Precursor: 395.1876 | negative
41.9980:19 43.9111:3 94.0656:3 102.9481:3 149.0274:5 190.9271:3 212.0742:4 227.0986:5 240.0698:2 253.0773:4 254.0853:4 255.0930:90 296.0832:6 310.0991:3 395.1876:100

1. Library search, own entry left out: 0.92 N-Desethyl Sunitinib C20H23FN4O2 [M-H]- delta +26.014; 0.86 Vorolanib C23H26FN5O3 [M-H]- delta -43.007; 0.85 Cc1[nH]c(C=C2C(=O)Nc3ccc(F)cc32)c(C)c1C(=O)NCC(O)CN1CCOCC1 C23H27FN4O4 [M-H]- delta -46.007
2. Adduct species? [M-H]-
3. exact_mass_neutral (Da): 396.1962
4. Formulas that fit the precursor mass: C20H24F4N4 (+2.9 ppm), C22H25FN4O2 (-3.2 ppm), C12H29ClN10OS (+3.5 ppm), C13H27F2N8O2P (-3.5 ppm), C12H28F4N6O2S (+4.6 ppm); 42 CHNOPSFCl formulas within 5 ppm
5. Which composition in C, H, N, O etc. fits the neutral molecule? C22H25FN4O2
6. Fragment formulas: 227.0986 C14H12FN2-; 212.0742 C13H9FN2-; 41.9980 CNO-
7. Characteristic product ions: 41.9980 = cyanate
8. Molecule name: Toceranib
9. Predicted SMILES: Cc1[nH]c(C=C2C(=O)Nc3ccc(F)cc32)c(C)c1C(=O)NCCN1CCCC1
10. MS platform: Orbitrap ID-X
11. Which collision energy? merged NCE 20/45/60
